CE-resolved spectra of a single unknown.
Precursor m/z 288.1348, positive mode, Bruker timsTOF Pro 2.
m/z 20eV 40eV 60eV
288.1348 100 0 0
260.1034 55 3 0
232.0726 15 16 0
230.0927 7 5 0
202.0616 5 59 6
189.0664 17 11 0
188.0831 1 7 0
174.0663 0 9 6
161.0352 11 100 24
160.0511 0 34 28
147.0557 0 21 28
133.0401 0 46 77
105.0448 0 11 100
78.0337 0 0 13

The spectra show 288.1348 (C15H18N3O3+) as the strongest signal at low energy, with 105.0448 (C6H5N2+) taking its place at high energy.
Adduct: [M+H]+
Annotate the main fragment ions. 260.1034 C13H14N3O3+, 232.0726 C11H10N3O3+, 202.0616 C10H8N3O2+, 189.0664 C10H9N2O2+, 161.0352 C8H5N2O2+, 160.0511 C8H6N3O+, 147.0557 C8H7N2O+, 133.0401 C7H5N2O+
Which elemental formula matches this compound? C15H17N3O3
Identify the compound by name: 2-ethoxy-5-{6-oxa-1-azaspiro[3.3]heptane-1-carbonyl}-1H-1,3-benzodiazole
Proposed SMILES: CCOc1nc2cc(C(=O)N3CCC34COC4)ccc2[nH]1
